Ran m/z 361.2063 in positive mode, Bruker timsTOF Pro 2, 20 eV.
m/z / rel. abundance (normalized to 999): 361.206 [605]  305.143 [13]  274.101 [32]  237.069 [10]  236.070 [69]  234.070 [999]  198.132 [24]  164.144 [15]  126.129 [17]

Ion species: [M+H]+
Which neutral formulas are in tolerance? C19H28N4OS (+1.8 ppm), C10H29ClN8O4 (-2.8 ppm), C12H25FN10S (+6.1 ppm); 45 CHNOPSFCl formulas within 10 ppm
Molecular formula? C19H28N4OS
Which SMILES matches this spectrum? Cc1nn(C)c(=O)c(-c2nc(CN(CCC(C)C)C3CC3)cs2)c1C
